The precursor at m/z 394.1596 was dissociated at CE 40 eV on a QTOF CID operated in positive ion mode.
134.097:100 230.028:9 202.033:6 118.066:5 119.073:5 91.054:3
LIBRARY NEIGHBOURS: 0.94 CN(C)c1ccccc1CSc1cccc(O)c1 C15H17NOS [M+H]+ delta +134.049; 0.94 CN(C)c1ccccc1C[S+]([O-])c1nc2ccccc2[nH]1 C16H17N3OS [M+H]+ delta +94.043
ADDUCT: [M+H]+
NEUTRAL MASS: 393.1511
FORMULA: C22H23N3O2S
FRAGMENTS: 230.028 C12H8NO2S+; 202.033 C11H8NOS+; 134.097 C9H12N+; 119.073 C8H9N+; 118.066 C8H8N+
SMILES: CN(Cc1ccccc1N(C)C)C(=O)c1cnc(-c2ccc3c(c2)CCO3)s1
